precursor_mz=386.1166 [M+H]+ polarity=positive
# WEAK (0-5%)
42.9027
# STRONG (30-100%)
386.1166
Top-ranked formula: C19H19N3O4S. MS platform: Orbitrap ID-X. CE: NCE 20%.
